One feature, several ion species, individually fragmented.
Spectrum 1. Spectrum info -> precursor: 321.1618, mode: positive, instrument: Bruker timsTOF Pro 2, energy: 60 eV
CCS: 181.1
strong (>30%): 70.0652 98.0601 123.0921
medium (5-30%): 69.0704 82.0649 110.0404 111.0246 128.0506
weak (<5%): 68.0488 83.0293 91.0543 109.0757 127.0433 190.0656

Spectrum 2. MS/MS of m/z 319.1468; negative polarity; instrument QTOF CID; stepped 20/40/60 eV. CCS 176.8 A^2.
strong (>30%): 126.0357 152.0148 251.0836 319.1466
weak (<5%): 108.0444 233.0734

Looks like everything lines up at 320.1545 from 321.1618 as [M+H]+; 320.1541 from 319.1468 as [M-H]- neutral.
1. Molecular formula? C17H21FN2O3
2. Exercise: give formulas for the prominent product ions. from the [M-H]- precursor, 251.0836 C12H12FN2O3-; 233.0734 C12H10FN2O2-; 152.0148 C7H3FNO2-; 126.0357 C6H5FNO-
3. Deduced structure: O=C1CCCC(C(=O)Nc2ccc(F)cc2OC2CCCC2)N1
4. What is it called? (2R)-N-[2-(cyclopentyloxy)-4-fluorophenyl]-6-oxopiperidine-2-carboxamide
